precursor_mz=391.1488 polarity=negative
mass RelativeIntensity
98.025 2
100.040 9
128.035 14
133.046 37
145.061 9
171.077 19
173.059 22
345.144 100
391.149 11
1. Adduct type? [M+HCOO]-
2. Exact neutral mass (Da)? 346.1504
3. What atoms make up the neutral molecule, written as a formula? C16H21F3N2O3
4. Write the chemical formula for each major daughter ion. 345.144 C16H20F3N2O3-, 173.059 C9H8F3-, 133.046 C9H6F-
5. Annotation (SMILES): CC(NC(=O)NC1COCC1O)C(C)c1ccccc1C(F)(F)F
6. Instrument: Bruker timsTOF Pro 2
7. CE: stepped 20/40/60 eV
8. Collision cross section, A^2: 184.9
